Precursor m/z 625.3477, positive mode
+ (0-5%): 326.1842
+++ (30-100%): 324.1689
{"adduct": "[2M+Na]+", "formula": "C17H23N3O2", "fragments": "324.1689 C17H23N3NaO2+", "instrument": "Bruker timsTOF Pro 2", "collision_energy": "20/40/60 eV combined", "ccs": "251.3"}
